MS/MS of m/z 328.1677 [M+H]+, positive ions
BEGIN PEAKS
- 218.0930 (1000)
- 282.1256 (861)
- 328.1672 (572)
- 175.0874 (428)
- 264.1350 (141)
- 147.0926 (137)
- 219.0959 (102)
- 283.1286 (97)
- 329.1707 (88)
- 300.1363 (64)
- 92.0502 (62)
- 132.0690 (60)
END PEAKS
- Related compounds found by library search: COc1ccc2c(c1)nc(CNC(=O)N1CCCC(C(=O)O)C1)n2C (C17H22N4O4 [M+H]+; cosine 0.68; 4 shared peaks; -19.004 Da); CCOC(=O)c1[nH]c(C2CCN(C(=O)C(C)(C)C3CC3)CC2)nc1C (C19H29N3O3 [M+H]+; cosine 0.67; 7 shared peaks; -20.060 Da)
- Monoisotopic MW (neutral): 327.1594
- Possible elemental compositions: C15H28ClF2NS (+1.6 ppm), C15H22FN3O4 (+3.0 ppm), C15H23ClFN5 (-6.7 ppm), C13H22ClN7O (+9.1 ppm); 36 CHNOPSFCl formulas within 10 ppm
- Formula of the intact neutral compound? C15H22FN3O4
- The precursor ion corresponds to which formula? C15H23FN3O4+
- Note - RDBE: 6
- Which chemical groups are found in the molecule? ester; carbamate; piperidine; imidazole
- Annotated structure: O(CCF)C(=O)N1CCC(c2nc(C)c(C(=O)OCC)[nH]2)CC1
- Instrument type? Bruker timsTOF Pro 2
- CE: stepped 20/40/60 eV
- CCS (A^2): 173.8
